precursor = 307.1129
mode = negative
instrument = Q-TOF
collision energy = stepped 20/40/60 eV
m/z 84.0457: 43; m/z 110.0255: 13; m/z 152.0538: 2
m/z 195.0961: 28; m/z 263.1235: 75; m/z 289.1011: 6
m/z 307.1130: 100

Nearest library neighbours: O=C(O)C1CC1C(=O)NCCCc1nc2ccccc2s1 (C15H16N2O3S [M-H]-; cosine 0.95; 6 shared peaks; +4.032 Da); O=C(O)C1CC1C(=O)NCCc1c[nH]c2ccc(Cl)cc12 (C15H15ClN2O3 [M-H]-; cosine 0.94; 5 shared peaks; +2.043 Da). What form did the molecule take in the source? [M-H]-. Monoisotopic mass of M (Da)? 308.1195. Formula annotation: C15H20N2O3S. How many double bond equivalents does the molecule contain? 7. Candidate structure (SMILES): O=C(O)C1CC1C(=O)NCCCc1nc2c(s1)CCCC2.
